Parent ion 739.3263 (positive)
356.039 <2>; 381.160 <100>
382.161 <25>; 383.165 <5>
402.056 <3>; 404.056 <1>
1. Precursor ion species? [2M+Na]+
2. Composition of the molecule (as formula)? C20H23FN2O3
3. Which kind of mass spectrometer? Bruker timsTOF Pro 2
4. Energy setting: stepped 20/40/60 eV
5. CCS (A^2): 250.5
